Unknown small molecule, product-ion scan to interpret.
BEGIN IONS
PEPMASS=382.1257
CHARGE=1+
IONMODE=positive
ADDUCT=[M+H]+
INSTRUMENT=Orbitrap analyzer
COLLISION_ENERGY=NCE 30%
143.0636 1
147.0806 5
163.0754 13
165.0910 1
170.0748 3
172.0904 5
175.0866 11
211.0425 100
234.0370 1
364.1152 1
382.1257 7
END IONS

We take [M+H]+, so the intact neutral weighs 382.1257 - 1.0073 = 381.1184 Da.
Q: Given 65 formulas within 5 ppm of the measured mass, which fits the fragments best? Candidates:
C15H17F2N7OS +0.2 ppm, 99%
C17H23N3O3S2 +0.9 ppm, 99%
C13H19F3N5O3P +1.7 ppm, 100%
C12H18F3N7O2S -2.8 ppm, 100%
C12H15F4N7O3 +3.1 ppm, 95%
Tied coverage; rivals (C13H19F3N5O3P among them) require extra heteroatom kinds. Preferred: C17H23N3O3S2, +0.9 ppm, RDBE 8.
Key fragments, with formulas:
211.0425 C10H11O3S+, loss of C7H13N3S
172.0904 C7H14N3S+, loss of C10H10O3S
147.0806 C10H11O+, loss of C7H13N3O2S2
Interpreted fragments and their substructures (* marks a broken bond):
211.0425 *S(=O)(=O)c1ccc2c(c1)CC(C)(C)O2
172.0904 *NCc1nnc(C(C)(C)C)s1
147.0806 *c1ccc2c(c1)CC(C)(C)O2
What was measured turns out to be c1cc2c(cc1S(=O)(=O)NCc1nnc(C(C)(C)C)s1)CC(C)(C)O2, i.e. C17H23N3O3S2.
